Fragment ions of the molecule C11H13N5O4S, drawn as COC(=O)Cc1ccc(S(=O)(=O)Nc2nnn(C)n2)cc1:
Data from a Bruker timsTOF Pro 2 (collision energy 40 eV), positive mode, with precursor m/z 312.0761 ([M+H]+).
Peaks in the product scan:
mz,intensity,formula
89.039,87,C7H5+
91.055,94,C7H7+
106.065,48,
117.058,100,
121.065,46,C8H9O+
138.014,97,
149.060,60,C9H9O2+
197.027,75,C9H9O3S+
